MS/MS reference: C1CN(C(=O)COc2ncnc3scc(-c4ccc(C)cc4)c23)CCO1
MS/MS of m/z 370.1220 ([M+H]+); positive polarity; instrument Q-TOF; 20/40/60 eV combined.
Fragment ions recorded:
{"peaks": [[100.0762, 9], [129.0709, 3], [154.0658, 6], [171.0275, 5], [173.0392, 3], [198.0380, 10], [200.0540, 13], [212.0514, 4], [216.0487, 3], [224.0408, 5], [225.0489, 49], [227.0649, 8], [228.0486, 3], [255.0594, 48], [283.0548, 39], [370.1233, 100]]}
